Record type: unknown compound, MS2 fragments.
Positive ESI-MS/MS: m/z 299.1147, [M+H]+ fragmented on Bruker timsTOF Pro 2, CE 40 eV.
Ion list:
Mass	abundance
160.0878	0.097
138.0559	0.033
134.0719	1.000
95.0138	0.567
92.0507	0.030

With [M+H]+ as the ion type, we get M = 299.1147 - 1.0073 = 298.1074.
Candidate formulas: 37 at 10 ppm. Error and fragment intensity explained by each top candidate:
C12H15FN4O4 -1.0 ppm, 100%
C13H19N2O4P -2.8 ppm, 100%
C15H14N4O3 +2.8 ppm, 100%
Coverage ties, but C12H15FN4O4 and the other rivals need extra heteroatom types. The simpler C15H14N4O3 is right (+2.8 ppm; RDBE 11).
Assign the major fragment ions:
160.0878 C9H10N3+, loss of C6H5NO3
138.0559 C7H8NO2+, loss of C8H7N3O
134.0719 C7H8N3+, loss of C8H7NO3
95.0138 C5H3O2+, loss of C10H12N4O
92.0507 C6H6N+, loss of C9H9N3O3
Pieces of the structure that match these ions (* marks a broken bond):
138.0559 *C(C)NC(=O)c1ccoc1
134.0719 *Nc1nc2ccccc2[nH]1
95.0138 *C(=O)c1ccoc1
Confirmed: CC(NC(=O)c1ccoc1)C(=O)Nc1nc2ccccc2[nH]1 (C15H14N4O3).
